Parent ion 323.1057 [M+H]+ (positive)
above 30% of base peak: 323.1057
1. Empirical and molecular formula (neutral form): C18H15ClN4
2. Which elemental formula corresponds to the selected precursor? C18H16ClN4+
3. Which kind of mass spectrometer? Orbitrap ID-X
4. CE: NCE 20
